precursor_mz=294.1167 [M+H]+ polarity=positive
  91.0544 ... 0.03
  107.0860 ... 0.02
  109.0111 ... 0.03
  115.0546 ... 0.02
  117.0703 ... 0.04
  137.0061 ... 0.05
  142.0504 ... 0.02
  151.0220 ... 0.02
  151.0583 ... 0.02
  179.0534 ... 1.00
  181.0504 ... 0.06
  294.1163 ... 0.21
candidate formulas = C15H19NO3S (+2.9 ppm), C7H15F4N5O3 (-5.7 ppm), C10H20ClN5OS (+5.8 ppm); 25 CHNOPSFCl formulas within 10 ppm
formula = C15H19NO3S
fragments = 179.0534 C10H11OS+; 137.0061 C7H5OS+
rdbe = 7
smiles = CC1CCc2sc(C(=O)N3CCC(C(=O)O)C3)cc2C1
name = 1-(5-methyl-4,5,6,7-tetrahydro-1-benzothiophene-2-carbonyl)pyrrolidine-3-carboxylic acid
instrument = Bruker timsTOF Pro 2
collision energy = 20/40/60 eV combined
ccs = 169.0
